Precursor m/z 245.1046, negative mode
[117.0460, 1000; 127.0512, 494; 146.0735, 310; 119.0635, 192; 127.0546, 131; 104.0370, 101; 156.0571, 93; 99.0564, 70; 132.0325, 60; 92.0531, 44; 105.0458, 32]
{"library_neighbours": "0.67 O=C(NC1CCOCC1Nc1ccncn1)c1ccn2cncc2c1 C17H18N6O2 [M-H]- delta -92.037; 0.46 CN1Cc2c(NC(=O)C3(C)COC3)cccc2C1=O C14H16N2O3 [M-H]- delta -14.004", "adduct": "[M-H]-", "neutral_mass": "246.1117", "formula": "C12H14N4O2", "precursor_ion": "C12H13N4O2-", "groups": "amide, nitrile, pyridine", "smiles": "CCNC(=O)CNC(=O)c1ccc(C#N)c(C)n1", "instrument": "Bruker timsTOF Pro 2", "collision_energy": "40 eV", "ccs": "161.6"}
